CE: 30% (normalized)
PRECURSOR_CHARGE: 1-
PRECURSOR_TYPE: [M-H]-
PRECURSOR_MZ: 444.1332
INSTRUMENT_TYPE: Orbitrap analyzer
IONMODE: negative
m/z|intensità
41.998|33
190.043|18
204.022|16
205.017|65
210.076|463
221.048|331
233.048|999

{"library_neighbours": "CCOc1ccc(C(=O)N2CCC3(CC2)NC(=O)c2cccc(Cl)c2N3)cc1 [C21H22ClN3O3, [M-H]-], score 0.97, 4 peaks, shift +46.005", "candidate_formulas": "C22H24ClN3O5 (+0.1 ppm), C13H17F6N9O2 (-1.0 ppm), C18H17F2N9O3 (-4.0 ppm); 118 CHNOPSFCl formulas within 5 ppm", "formula": "C22H24ClN3O5", "diagnostic_ions": "41.998 = cyanate", "class": "Organoheterocyclic compounds > Piperidines", "groups": "amide, lactam, methoxy, aniline nitrogen, benzene ring, piperidine, aryl chloride", "smiles": "c12ccc(Cl)cc1NC1(CCN(C(=O)c3cc(OC)c(OC)c(OC)c3)CC1)NC2=O", "name": "7'-CHLORO-1-(3,4,5-TRIMETHOXYBENZOYL)-3',4'-DIHYDRO-1'H-SPIRO[PIPERIDINE-4,2'-QUINAZOLIN]-4'-ONE"}
